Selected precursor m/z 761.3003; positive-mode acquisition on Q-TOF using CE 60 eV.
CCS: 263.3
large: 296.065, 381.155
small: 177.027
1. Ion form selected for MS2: [2M+H]+
2. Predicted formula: C18H19F3N4O2
3. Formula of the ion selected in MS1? C36H39F6N8O4+
4. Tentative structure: O=C(Nc1cccc(C(=O)N2CCCCC2)c1)c1cnn(CC(F)(F)F)c1
